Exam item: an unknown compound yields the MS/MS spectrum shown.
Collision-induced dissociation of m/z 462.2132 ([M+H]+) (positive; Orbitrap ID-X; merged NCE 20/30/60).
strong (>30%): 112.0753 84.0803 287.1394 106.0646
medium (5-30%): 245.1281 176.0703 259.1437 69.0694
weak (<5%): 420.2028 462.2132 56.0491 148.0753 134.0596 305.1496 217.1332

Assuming [M+H]+, subtracting the adduct gives 462.2132 - 1.0073 = 461.2059 Da for the neutral.
Note: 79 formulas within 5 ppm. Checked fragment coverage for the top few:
C25H27N5O4 -0.8 ppm, 100%
C20H28ClN9O2 +1.0 ppm, 100%
C19H28N9O3P +1.4 ppm, 100%
C20H27F4N5O3 +2.0 ppm, 100%
Parsimony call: C25H27N5O4 (-0.8 ppm, RDBE 15) beats C20H28ClN9O2, which covers the fragments equally but needs more heteroatom kinds.
How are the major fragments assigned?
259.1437 C15H19N2O2+, loss of C10H9N3O2
245.1281 C14H17N2O2+, loss of C11H11N3O2
176.0703 C10H10NO2+, loss of C15H18N4O2
112.0753 C6H10NO+, loss of C19H18N4O3
106.0646 C7H8N+, loss of C18H20N4O4
84.0803 C5H10N+, loss of C20H18N4O4; tetrahydropyridinium (piperidine type)
69.0694 C5H9+, loss of C20H19N5O4
Parts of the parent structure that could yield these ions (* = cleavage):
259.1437 *C1CCCN(C(=O)Cc2ccc(NC(C)=O)cc2)C1
176.0703 *C(=O)Cc1ccc(NC(C)=O)cc1
112.0753 *C(=O)N1CCCC(*)C1
106.0646 *Cc1ccc(N*)cc1
Solution: N-[4-(5-{1-[2-(4-ACETAMIDOPHENYL)ACETYL]PIPERIDIN-3-YL}-1,2,4-OXADIAZOL-3-YL)PHENYL]ACETAMIDE (C25H27N5O4), SMILES CC(=O)Nc1ccc(CC(=O)N2CCCC(c3nc(-c4ccc(NC(C)=O)cc4)no3)C2)cc1.
